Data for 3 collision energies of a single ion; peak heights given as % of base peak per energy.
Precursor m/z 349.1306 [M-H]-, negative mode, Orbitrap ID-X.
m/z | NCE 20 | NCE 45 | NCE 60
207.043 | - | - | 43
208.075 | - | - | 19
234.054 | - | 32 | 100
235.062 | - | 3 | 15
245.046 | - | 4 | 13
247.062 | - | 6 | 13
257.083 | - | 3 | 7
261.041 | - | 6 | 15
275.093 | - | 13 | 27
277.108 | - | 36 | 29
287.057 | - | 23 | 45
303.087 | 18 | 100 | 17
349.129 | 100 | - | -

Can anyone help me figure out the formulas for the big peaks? 303.087 C17H11N4O2-; 287.057 C16H7N4O2-; 277.108 C16H13N4O-; 275.093 C16H11N4O-; 261.041 C14H5N4O2-; 247.062 C14H7N4O-; 245.046 C14H5N4O-; 235.062 C13H7N4O-. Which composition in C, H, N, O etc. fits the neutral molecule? C19H18N4O3. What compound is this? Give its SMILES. C=C(C)C(=O)Nc1cccc(-c2ncnc3[nH]cc(C(=O)OCC)c23)c1. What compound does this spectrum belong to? JAK3-IN-6.
